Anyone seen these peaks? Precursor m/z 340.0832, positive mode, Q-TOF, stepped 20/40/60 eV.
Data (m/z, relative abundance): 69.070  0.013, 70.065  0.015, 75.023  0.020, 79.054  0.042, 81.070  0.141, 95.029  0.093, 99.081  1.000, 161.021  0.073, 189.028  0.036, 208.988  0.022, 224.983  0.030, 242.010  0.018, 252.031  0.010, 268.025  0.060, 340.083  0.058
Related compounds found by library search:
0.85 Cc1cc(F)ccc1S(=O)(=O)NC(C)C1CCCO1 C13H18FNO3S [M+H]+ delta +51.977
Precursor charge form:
[M+H]+
Candidate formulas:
C10H11FN9O2P (+0.6 ppm), C13H16F3NO4S (+2.1 ppm), C15H17NO6S (-5.1 ppm); 89 CHNOPSFCl formulas within 10 ppm
Molecular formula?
C13H16F3NO4S
Formula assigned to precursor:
C13H17F3NO4S+
Exercise: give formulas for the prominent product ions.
268.025 C9H9F3NO3S+; 161.021 C7H4F3O+; 99.081 C6H11O+; 81.070 C6H9+; 79.054 C6H7+
Please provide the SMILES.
CC(NS(=O)(=O)c1cccc(OC(F)(F)F)c1)C1CCCO1
Which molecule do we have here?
N-[1-(oxolan-2-yl)ethyl]-3-(trifluoromethoxy)benzene-1-sulfonamide
